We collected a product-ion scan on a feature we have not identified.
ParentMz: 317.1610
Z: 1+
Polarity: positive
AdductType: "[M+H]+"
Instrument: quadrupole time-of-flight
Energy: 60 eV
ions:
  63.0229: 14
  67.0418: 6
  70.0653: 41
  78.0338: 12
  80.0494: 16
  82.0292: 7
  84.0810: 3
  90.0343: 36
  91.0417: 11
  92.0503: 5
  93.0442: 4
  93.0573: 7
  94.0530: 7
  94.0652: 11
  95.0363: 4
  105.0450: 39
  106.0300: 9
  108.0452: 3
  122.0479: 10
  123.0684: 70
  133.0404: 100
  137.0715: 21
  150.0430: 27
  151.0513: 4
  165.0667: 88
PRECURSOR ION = C16H21N4O3+
FRAGMENTS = 165.0667 C8H9N2O2+; 150.0430 C7H6N2O2+; 137.0715 C7H9N2O+; 133.0404 C7H5N2O+; 105.0450 C6H5N2+; 90.0343 C6H4N+; 80.0494 C5H6N+; 70.0653 C4H8N+
DIAGNOSTIC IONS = 70.0653 = pyrrolinium (proline/pyrrolidine immonium)
FORMULA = C16H20N4O3
RDBE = 9
SMILES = COc1cc(CNC(=O)N2CCCC2c2cc(C)no2)ccn1
